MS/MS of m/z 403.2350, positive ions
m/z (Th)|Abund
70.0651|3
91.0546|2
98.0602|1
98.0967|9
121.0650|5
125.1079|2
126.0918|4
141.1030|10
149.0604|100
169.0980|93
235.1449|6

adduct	[M+H]+
formula	C21H30N4O4
fragments	169.0980 C8H13N2O2+; 149.0604 C9H9O2+; 141.1030 C7H13N2O+
name	N-(1-ethyl-2-oxopiperidin-3-yl)-4-(3-methoxy-4-methylbenzoyl)piperazine-1-carboxamide
smiles	CCN1CCCC(NC(=O)N2CCN(C(=O)c3ccc(C)c(OC)c3)CC2)C1=O
instrument	Bruker timsTOF Pro 2
collision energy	40 eV
ccs	197.8
